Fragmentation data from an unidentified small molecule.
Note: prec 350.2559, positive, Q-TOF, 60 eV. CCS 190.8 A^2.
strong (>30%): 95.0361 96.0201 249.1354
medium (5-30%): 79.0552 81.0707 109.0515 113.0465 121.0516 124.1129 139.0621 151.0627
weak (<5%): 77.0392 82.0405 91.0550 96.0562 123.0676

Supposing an [M+H]+ ion, M works out to 350.2559 - 1.0073 = 349.2486 Da.
Entry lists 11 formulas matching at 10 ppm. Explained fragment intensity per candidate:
C15H32FN5O3 -0.8 ppm, 98%
C16H36N3O3P -2.3 ppm, 65%
C18H31N5O2 +2.4 ppm, 100%
C18H31N5O2 was retained as the molecular formula: +2.4 ppm, RDBE 6, best fragment agreement.
Product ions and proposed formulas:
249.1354 C12H17N4O2+, loss of C6H15N
151.0627 C6H7N4O+, loss of C12H25NO
121.0516 C5H5N4+, loss of C13H27NO2
96.0201 C3H2N3O+, loss of C15H30N2O
95.0361 C3H3N4+, loss of C15H29NO2
The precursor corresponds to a C18H31N5O2 species with structure C1(CN(C)C)COC2(CCCC2)CN1C(=O)c1ncn(C(C)(C)C)n1.
A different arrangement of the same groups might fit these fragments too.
